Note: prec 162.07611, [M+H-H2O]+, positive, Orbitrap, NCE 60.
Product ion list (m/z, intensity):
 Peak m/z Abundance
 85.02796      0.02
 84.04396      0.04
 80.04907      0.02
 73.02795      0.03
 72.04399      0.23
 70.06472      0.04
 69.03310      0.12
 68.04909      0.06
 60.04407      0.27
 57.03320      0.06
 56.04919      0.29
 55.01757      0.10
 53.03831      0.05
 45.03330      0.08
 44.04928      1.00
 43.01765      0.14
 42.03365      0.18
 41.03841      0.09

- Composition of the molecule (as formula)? C6H13NO5
- So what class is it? Carbohydrates and carbohydrate conjugates
- Which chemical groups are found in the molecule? aldehyde; alcohol; primary amine
- Predicted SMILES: NC(C=O)C(O)C(O)C(O)CO
- Any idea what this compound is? (2R,3R,4S,5R)-2-amino-3,4,5,6-tetrahydroxyhexanal
